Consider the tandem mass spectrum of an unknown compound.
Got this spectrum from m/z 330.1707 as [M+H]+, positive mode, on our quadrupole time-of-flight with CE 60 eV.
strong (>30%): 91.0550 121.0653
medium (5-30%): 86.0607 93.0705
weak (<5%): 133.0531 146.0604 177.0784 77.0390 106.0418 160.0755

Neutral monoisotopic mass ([M+H]+): 330.1707 - 1.0073 = 329.1634 Da
Filtering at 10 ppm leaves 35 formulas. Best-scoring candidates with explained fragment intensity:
C12H23N7O2S +0.1 ppm, 100%
C19H23NO4 +2.2 ppm, 100%
C13H24N5O3P +5.3 ppm, 100%
C17H20FN5O -5.4 ppm, 100%
C12H20FN7O3 +6.9 ppm, 100%
Result: C19H23NO4 (+2.2 ppm, RDBE 9). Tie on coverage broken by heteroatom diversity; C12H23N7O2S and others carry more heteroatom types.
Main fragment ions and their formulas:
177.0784 C10H11NO2+, loss of C9H13O2
146.0604 C9H8NO+, loss of C10H16O3
133.0531 C8H7NO+, loss of C11H17O3
121.0653 C8H9O+, loss of C11H15NO3
93.0705 C7H9+, loss of C12H15NO4
91.0550 C7H7+, loss of C12H17NO4; benzyl/tropylium
86.0607 C4H8NO+, loss of C15H16O3
Substructure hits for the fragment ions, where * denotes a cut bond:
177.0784 *CN(*)C(=O)Cc1ccccc1OC
121.0653 *Cc1ccccc1OC
93.0705 *Cc1ccccc1*
91.0550 *Cc1ccccc1*
The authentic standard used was 1-[3-(5-ethylfuran-2-yl)morpholin-4-yl]-2-(2-methoxyphenyl)ethan-1-one, C19H23NO4, SMILES CCc1ccc(C2COCCN2C(=O)Cc2ccccc2OC)o1.
